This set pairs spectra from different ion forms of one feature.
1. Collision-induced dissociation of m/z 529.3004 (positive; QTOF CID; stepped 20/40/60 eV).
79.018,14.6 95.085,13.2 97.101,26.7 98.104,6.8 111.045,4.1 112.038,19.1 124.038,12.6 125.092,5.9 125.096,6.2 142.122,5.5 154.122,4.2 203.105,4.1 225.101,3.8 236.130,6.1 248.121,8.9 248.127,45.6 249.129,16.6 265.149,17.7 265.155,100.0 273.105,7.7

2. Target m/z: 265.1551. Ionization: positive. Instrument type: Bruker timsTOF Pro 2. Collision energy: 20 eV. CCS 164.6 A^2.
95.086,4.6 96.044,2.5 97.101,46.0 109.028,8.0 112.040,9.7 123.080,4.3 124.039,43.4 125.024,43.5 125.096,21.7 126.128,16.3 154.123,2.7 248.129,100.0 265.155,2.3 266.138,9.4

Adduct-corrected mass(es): 264.1466 from 529.3004 as [2M+H]+, 264.1478 from 265.1551 as [M+H]+.
Formula: C14H20N2O3
Fragments: from the [2M+H]+ precursor, 265.155 C14H21N2O3+, 248.127 C14H18NO3+, 112.038 C5H6NO2+, 97.101 C7H13+, 79.018 C5H3O+
Smiles: NC(=O)c1ccc(CNC(=O)C2CCCCCC2)o1
